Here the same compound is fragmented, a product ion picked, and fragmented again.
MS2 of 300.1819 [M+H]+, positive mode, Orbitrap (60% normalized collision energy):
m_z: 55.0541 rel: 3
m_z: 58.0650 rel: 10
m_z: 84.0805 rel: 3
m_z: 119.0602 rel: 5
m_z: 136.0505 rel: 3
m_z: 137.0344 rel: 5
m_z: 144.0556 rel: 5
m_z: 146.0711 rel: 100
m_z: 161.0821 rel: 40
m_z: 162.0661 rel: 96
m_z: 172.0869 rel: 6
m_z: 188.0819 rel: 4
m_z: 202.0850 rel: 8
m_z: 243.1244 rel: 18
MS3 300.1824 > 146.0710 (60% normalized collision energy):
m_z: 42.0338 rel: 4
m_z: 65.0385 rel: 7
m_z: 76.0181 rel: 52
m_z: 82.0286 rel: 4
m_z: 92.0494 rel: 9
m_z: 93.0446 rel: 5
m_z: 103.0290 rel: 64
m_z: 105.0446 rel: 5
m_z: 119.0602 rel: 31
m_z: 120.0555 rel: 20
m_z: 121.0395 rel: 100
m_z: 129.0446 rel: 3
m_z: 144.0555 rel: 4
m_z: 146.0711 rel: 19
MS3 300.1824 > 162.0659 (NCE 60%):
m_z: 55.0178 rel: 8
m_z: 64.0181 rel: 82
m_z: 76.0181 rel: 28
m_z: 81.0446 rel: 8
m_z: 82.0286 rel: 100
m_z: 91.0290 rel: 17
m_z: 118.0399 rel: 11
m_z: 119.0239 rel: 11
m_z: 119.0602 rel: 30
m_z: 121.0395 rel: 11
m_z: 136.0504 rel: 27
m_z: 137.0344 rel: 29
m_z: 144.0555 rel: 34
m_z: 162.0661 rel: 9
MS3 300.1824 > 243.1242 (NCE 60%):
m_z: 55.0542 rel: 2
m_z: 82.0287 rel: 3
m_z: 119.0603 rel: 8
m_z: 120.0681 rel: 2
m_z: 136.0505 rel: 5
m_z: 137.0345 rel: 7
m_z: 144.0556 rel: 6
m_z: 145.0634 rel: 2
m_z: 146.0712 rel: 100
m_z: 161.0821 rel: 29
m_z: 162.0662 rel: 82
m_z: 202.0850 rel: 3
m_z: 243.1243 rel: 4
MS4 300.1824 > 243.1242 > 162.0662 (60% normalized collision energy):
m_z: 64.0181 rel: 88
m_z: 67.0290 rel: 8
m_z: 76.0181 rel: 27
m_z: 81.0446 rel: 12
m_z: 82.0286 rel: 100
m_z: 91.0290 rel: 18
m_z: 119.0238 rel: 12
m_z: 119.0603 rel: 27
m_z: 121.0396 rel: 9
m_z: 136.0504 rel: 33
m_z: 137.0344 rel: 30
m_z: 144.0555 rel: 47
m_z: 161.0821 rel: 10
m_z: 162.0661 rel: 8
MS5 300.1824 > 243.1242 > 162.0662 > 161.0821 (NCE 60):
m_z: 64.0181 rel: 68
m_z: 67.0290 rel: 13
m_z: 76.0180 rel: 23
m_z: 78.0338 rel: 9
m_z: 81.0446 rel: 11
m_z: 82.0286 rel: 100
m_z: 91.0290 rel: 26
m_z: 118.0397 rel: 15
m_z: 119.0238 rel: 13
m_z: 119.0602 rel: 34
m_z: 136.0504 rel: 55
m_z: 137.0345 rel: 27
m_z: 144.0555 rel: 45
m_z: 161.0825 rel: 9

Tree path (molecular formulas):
C16H22N5O+ -(C8H14N2O)-> C8H8N3+
C16H22N5O+ -(C8H14N2)-> C8H8N3O+
C16H22N5O+ -(C3H7N)-> C13H15N4O+ -(C5H7N)-> C8H8N3O+
{"formula": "C16H21N5O", "smiles": "CN1CCN(c2ccc(-c3noc(CC4CC4)n3)cn2)CC1"}
